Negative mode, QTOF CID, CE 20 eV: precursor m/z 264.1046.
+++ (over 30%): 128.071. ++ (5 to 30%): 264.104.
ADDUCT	[M-H]-
NEUTRAL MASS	265.1114
FORMULA	C14H16FNO3
NAME	3-cyclopropyl-3-[2-(3-fluorophenyl)acetamido]propanoic acid
SMILES	O=C(O)CC(NC(=O)Cc1cccc(F)c1)C1CC1
